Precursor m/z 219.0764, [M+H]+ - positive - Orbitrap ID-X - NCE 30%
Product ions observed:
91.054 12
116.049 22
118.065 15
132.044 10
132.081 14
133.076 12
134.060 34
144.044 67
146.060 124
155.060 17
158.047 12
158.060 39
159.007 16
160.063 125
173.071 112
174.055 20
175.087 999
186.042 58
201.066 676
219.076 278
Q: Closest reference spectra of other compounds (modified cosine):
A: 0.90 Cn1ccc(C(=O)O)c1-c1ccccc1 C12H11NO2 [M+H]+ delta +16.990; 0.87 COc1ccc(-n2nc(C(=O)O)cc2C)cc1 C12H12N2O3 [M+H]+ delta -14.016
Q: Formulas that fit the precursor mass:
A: C11H10N2O3 (-0.1 ppm), C8H14ClF3O (+2.7 ppm), C6H13F3N2OS (-4.3 ppm); 6 CHNOPSFCl formulas within 5 ppm
Q: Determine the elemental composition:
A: C11H10N2O3
Q: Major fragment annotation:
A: 201.066 C11H9N2O2+; 175.087 C10H11N2O+; 173.071 C10H9N2O+; 160.063 C9H8N2O+; 144.044 C9H6NO+
Q: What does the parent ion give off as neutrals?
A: H2O (water) to 201.066; CO2 (carbon dioxide) to 175.087; CH2O2 (formic acid (or H2O + CO)) to 173.071
Q: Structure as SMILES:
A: Cn1nc(CC(=O)O)c2ccccc2c1=O
